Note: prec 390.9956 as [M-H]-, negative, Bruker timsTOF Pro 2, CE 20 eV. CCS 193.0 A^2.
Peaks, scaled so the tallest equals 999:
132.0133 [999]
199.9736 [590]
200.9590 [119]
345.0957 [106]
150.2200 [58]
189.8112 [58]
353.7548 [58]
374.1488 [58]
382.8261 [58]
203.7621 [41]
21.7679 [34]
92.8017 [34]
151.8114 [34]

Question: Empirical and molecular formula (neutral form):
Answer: C13H17BrN2O5S
Question: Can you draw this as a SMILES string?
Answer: COc1ccc(NC(=O)NC2CS(=O)(=O)CC2OC)c(Br)c1
